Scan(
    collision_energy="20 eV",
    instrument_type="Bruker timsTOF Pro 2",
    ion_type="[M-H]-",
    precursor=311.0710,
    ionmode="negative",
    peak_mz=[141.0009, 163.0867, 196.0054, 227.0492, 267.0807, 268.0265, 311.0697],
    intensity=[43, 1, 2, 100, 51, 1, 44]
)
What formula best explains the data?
C13H16N2O5S
What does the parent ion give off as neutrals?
CO2 (carbon dioxide) to 267.0807
Identify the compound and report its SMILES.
CN(C(=O)CNS(=O)(=O)c1ccc(C(=O)O)cc1)C1CC1
